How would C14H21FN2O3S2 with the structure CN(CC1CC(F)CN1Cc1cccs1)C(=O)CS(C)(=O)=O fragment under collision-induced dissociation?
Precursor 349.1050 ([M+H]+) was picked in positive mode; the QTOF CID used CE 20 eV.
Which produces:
strong (>30%): 97.0109 [C5H5S+] 349.1060 [C14H22FN2O3S2+]
medium (5-30%): 251.0857 [C9H16FN2O3S+] 265.1025 [C10H18FN2O3S+]
weak (<5%): 99.0065
Ion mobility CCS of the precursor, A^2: 170.9
